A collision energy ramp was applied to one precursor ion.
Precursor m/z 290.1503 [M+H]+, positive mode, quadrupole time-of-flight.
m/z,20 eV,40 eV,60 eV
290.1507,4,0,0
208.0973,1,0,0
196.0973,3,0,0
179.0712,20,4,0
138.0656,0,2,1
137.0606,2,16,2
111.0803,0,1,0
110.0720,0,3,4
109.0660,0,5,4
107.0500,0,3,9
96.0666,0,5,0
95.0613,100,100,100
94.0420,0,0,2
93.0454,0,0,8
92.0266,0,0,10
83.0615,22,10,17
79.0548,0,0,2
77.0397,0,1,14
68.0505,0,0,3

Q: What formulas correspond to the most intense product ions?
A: 179.0712 C10H11O3+; 137.0606 C8H9O2+; 95.0613 C5H7N2+; 83.0615 C4H7N2+; 77.0397 C6H5+
Q: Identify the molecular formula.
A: C15H19N3O3
Q: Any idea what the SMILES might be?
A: c1(OC)ccc(OCCC(=O)NCc2c[nH]nc2C)cc1
